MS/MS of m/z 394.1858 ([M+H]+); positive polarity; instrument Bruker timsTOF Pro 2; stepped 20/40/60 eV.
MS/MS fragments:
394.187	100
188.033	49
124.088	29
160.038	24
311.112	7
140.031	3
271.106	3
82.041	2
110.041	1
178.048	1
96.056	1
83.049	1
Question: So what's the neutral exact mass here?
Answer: 393.1776
Question: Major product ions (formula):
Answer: 271.106 C13H14F3N2O+; 188.033 C8H5F3NO+; 160.038 C7H5F3N+; 140.031 C7H4F2N+
Question: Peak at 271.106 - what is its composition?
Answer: C13H14F3N2O+
Question: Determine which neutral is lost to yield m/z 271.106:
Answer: C6H9N3
Question: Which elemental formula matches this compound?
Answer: C19H22F3N5O
Question: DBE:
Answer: 10
Question: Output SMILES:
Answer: Cc1nc(C(F)(F)F)ccc1C(=O)N1CCCCC1c1nnc2n1CCCC2
